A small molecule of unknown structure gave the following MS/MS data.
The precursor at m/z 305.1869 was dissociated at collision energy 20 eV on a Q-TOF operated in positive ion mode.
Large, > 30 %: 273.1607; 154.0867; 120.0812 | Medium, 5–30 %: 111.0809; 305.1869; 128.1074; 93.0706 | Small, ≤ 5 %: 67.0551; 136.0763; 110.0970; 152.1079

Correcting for [M+H]+, the parent compound comes out at 305.1869 - 1.0073 = 304.1796 Da.
16 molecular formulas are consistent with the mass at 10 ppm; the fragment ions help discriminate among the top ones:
C14H25FN2O4 -0.7 ppm, 36%
C17H24N2O3 +3.1 ppm, 96%
C11H25N6O2P +6.5 ppm, 57%
C10H21FN8O2 +8.1 ppm, 54%
The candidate C17H24N2O3 wins on explained fragment intensity; error +3.1 ppm, RDBE 7.
Working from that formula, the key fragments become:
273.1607 C16H21N2O2+, loss of methanol (CH4O)
154.0867 C8H12NO2+, loss of C9H13NO
128.1074 C7H14NO+, loss of C10H11NO2
120.0812 C8H10N+, loss of C9H15NO3
111.0809 C7H11O+, loss of C10H14N2O2
93.0706 C7H9+, loss of C10H16N2O3
Bond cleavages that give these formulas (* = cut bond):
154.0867 *C(=O)N1C2CCC1C(CO)C2
128.1074 *N1C2CCC1C(CO)C2
120.0812 *NCC(*)c1ccccc1
111.0809 *C1CCC(*)C(CO)C1
Best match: 2-(hydroxymethyl)-N-(2-methoxy-2-phenylethyl)-7-azabicyclo[2.2.1]heptane-7-carboxamide (C17H24N2O3), SMILES COC(CNC(=O)N1C2CCC1C(CO)C2)c1ccccc1
